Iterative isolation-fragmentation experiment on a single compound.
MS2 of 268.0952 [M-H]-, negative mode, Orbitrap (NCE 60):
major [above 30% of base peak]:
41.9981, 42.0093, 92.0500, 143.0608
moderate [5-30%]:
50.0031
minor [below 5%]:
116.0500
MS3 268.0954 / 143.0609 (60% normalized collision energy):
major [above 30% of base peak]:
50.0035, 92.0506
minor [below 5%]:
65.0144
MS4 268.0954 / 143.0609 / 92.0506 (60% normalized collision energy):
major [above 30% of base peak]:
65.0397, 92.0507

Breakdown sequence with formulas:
C12H10N7O-, minus C3H3N5O gives C9H7N2-, minus C3HN gives C6H6N-
formula	C12H11N7O
smiles	O=C(NCc1nn[nH]n1)c1ccn(-c2ccccc2)n1
